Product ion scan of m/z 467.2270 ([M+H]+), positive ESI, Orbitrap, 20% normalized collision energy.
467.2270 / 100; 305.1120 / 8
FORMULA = C26H31FN4OS
PRECURSOR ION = C26H32FN4OS+
SMILES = c1cccc(N2CCN(CCCCNC(=O)Cc3csc(Cc4ccc(F)cc4)n3)CC2)c1
